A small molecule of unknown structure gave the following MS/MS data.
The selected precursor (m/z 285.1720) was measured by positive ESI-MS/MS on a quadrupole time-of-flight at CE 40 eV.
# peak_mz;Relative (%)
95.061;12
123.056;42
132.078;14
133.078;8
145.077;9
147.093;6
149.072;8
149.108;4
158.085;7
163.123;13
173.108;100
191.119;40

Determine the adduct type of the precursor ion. [M+H]+. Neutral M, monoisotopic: 284.1637. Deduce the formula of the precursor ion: C16H21N4O+. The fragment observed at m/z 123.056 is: C6H7N2O+. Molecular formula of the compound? C16H20N4O. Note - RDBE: 9. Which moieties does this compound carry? amide, pyridine, pyrazole. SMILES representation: Cn1cc(C(=O)Nc2ccncc2)c(C2CCCCC2)n1.
